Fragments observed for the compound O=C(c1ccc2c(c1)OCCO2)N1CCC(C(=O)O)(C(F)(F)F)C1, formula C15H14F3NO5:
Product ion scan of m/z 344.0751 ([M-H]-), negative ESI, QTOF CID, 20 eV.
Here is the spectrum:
strong (>30%): 280.0790 [C14H12F2NO3-]
medium (5-30%): 260.0731 [C14H11FNO3-] 300.0860 [C14H13F3NO3-]
weak (<5%): 178.0512 [C9H8NO3-]
CCS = 178.9
